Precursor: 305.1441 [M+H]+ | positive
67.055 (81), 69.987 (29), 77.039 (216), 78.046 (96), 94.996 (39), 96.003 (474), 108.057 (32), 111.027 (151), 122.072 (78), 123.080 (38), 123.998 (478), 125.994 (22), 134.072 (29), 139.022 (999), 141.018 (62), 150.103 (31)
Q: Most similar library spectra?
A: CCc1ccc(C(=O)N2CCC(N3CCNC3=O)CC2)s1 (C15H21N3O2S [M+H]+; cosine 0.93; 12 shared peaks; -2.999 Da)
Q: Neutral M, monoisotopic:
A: 304.1358
Q: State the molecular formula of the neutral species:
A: C15H20N4OS
Q: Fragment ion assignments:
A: 139.022 C7H7OS+, 111.027 C6H7S+, 96.003 C5H4S+
Q: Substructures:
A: amide; piperidine; thiophene
Q: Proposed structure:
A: CCc1ccc(C(=O)N2CCC(c3nncn3C)CC2)s1
Q: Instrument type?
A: Bruker timsTOF Pro 2
Q: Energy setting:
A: 60 eV
Q: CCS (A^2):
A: 171.9
